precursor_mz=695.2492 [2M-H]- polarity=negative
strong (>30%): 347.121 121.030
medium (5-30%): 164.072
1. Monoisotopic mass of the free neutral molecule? 348.1285
2. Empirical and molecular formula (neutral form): C18H18F2N2O3
3. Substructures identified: phenol; urea; benzene ring
4. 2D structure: O=C(NCC(F)(F)c1ccccc1)N1CCOc2cc(O)ccc2C1
5. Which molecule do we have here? N-(2,2-difluoro-2-phenylethyl)-8-hydroxy-2,3,4,5-tetrahydro-1,4-benzoxazepine-4-carboxamide
6. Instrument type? Bruker timsTOF Pro 2
7. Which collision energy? 40 eV
8. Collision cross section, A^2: 248.1
